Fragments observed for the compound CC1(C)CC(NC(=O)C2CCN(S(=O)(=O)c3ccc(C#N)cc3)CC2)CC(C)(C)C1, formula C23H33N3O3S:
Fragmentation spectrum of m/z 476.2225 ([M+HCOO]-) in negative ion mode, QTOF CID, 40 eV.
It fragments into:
high:
165.9966 [C7H4NO2S-],181.0074 [C7H5N2O2S-],430.2159 [C23H32N3O3S-]
mid:
102.0342 [C7H4N-],117.0467,118.0305,185.1084,275.0491 [C13H11N2O3S-]
